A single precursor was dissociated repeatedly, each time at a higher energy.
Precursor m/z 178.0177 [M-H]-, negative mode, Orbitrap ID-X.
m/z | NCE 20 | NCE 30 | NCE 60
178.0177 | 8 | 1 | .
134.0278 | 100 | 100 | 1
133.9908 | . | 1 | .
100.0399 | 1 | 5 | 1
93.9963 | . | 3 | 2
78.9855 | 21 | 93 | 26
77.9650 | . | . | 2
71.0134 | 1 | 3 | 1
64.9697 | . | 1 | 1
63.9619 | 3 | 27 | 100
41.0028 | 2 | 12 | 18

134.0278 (C4H8NO2S-) rules the low-energy spectrum, and 63.9619 (O2S-) rules the high-energy one.
For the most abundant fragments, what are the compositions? 134.0278 C4H8NO2S-, 78.9855 CH3O2S-, 63.9619 O2S-, 41.0028 C2HO-. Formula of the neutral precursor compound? C5H9NO4S. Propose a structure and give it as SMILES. CS(=O)(=O)N1CC(C(=O)O)C1.
